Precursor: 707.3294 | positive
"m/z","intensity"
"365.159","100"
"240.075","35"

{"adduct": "[2M+Na]+", "formula": "C18H22N4O3", "precursor_ion": "C36H44N8NaO6+", "fragments": "365.159 C18H22N4NaO3+, 240.075 C11H11N3NaO2+", "name": "3-{N-cyclopropyl-1-[5-methyl-1-(4-methylphenyl)-1H-1,2,3-triazol-4-yl]formamido}-2-methylpropanoic acid", "smiles": "Cc1ccc(-n2nnc(C(=O)N(CC(C)C(=O)O)C3CC3)c2C)cc1", "instrument": "Bruker timsTOF Pro 2", "collision_energy": "40 eV", "ccs": "265.4"}
